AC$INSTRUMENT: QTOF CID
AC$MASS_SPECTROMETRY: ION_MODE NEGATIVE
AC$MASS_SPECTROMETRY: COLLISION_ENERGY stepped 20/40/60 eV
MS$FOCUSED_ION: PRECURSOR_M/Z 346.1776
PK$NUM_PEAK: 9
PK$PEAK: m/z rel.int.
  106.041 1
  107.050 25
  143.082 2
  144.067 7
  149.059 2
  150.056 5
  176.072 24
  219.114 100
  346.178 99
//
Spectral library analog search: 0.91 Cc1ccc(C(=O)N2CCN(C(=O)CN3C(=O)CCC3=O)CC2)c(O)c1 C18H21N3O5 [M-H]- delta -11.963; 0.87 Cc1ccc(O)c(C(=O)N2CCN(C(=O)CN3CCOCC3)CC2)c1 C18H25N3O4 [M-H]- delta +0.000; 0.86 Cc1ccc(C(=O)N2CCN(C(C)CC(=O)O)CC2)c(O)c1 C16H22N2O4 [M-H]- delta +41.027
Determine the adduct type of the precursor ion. [M-H]-
What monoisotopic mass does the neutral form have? 347.1845
Possible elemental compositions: C11H25N9O2S (-0.9 ppm), C18H25N3O4 (+1.1 ppm), C13H28F3N3O2S (-1.6 ppm), C15H29ClF3NO2 (+2.8 ppm), C17H28F2NO2P (+6.6 ppm); 34 CHNOPSFCl formulas within 10 ppm
Suggest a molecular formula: C18H25N3O4
In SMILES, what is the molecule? C1CN(C(=O)CN2CCOCC2)CCN1C(=O)c1ccc(C)cc1O
